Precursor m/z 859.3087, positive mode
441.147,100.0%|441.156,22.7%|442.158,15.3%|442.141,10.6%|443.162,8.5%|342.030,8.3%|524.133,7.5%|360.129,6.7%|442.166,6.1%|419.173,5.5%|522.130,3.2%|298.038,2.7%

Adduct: [2M+Na]+. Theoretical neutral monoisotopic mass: 418.1617. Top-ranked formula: C21H21F3N4O2. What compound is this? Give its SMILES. CCN(CC(=O)Nc1ccccc1C(F)(F)F)Cc1cc(=O)n2cc(C)ccc2n1. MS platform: Bruker timsTOF Pro 2. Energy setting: 20/40/60 eV combined.
